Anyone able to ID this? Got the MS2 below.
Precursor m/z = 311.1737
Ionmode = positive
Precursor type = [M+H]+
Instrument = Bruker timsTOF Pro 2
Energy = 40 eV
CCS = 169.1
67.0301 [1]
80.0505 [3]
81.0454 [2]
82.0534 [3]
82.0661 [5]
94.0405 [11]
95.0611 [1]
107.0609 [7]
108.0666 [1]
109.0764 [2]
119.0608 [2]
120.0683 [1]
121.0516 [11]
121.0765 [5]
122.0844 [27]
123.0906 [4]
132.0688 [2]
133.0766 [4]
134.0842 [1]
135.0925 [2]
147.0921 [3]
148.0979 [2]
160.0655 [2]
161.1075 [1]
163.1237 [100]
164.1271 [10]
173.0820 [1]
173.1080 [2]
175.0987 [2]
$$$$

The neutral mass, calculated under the [M+H]+ assumption, is 311.1737 - 1.0073 = 310.1664 Da.
Searched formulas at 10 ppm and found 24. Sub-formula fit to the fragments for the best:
C12H19FN8O -0.5 ppm, 85%
C14H23ClN6 -2.7 ppm, 84%
C15H18N8 +3.2 ppm, 84%
C14H22N4O4 +7.5 ppm, 86%
C12H22N8S -7.7 ppm, 85%
Candidate C15H18N8 preferred (+3.2 ppm, RDBE 11); candidates such as C14H22N4O4 achieve the same coverage only with more heteroatom kinds.
Fragment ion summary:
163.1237 C10H15N2+, loss of C5H4N6
133.0766 C8H9N2+, loss of C7H10N6
122.0844 C7H10N2+, loss of C8H9N6
121.0765 C7H9N2+, loss of C8H10N6
107.0609 C6H7N2+, loss of C9H12N6
82.0661 C5H8N+, loss of C10H11N7
82.0534 C4H6N2+, loss of C11H13N6
Identification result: 1-cyclopropyl-2-(3,3-dimethyl-1-{[1,2,3,4]tetrazolo[1,5-a]pyrazin-8-yl}azetidin-2-yl)-1H-imidazole (C15H18N8) with SMILES CC1(C)CN(c2nccn3nnnc23)C1c1nccn1C1CC1.
